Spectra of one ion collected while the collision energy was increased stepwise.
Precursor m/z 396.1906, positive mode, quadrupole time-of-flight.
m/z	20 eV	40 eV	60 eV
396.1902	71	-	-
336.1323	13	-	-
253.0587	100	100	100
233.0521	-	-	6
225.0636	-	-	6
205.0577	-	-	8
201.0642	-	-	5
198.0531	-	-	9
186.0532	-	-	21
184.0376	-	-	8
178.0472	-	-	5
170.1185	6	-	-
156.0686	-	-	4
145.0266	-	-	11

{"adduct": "[M+H]+", "fragments": "336.1323 C17H17F3N3O+, 253.0587 C12H8F3N2O+, 145.0266 C7H4F3+", "formula": "C20H24F3N3O2", "smiles": "CCCOC1CCCN(C(=O)c2cnn(-c3cccc(C(F)(F)F)c3)c2C)C1", "name": "1-{5-methyl-1-[3-(trifluoromethyl)phenyl]-1H-pyrazole-4-carbonyl}-3-propoxypiperidine"}
